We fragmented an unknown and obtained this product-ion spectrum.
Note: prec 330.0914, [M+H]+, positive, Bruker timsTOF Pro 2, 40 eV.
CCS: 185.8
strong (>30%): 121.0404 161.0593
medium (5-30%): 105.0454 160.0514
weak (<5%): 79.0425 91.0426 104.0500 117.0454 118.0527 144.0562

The [M+H]+ assignment implies a neutral mass of 330.0914 - 1.0073 = 329.0841 Da.
Accurate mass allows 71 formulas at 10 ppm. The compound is C16H15N3O3S (+2.2 ppm, 11 rings plus double bonds).
Peak-by-peak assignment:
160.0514 C8H6N3O+, loss of C8H10O2S
79.0425 C5H5N+, loss of C11H11N2O3S
Each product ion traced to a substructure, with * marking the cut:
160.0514 *Nc1cc(-c2cccnc2)on1
79.0425 *c1cccnc1
Result: 2,5-dimethyl-N-[5-(pyridin-3-yl)-1,2-oxazol-3-yl]benzene-1-sulfonamide | C16H15N3O3S | Cc1ccc(C)c(S(=O)(=O)Nc2cc(-c3cccnc3)on2)c1
